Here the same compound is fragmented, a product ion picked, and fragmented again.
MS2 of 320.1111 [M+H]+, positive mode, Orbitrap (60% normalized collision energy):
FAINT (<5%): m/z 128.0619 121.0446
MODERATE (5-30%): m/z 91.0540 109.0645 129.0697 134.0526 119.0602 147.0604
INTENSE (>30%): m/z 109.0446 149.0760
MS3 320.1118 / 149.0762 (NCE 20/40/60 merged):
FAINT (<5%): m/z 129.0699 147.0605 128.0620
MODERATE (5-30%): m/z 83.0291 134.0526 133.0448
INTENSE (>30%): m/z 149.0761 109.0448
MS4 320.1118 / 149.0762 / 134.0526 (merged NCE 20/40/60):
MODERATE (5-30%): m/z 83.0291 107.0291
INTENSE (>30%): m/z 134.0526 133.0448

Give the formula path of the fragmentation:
C17H19FNO2S+, minus C7H9NO2S gives C10H10F+, minus CH3 gives C9H7F+
formula	C17H18FNO2S
name	Ro 67-7476
smiles	Cc1ccc(S(=O)(=O)N2CCCC2c2ccc(F)cc2)cc1
